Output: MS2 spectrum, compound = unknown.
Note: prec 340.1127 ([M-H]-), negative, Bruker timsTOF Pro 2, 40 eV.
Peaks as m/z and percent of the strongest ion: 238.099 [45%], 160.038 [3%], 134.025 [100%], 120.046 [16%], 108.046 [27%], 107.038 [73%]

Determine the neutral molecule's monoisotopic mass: 341.1198. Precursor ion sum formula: C18H18N3O2S-. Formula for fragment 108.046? C6H6NO-. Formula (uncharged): C18H19N3O2S. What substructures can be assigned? amide, thioether, benzene ring, pyridine, imidazole. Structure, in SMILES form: CSC(C)C(=O)Nc1cccc(OCc2cn3ccccc3n2)c1.
